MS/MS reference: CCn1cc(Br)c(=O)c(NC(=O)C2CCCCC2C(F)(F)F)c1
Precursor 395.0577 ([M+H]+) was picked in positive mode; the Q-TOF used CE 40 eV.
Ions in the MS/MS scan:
[109.0449,36] | [111.0607,160] | [131.0670,430] | [138.0789,26] | [151.0731,125] |
[188.9662,37] | [216.9976,999] | [377.0482,168]
Ion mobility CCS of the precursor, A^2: 179.6
